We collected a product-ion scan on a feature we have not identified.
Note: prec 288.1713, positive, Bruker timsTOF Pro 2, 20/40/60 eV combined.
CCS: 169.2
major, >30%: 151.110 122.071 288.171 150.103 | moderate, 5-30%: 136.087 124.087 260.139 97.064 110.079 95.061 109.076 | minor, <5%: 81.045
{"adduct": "[M+H]+", "formula": "C16H21N3O2", "smiles": "CCOc1ccccc1OCc1nnc(C2CCC2)n1C", "name": "3-cyclobutyl-5-[(2-ethoxyphenoxy)methyl]-4-methyl-4H-1,2,4-triazole"}
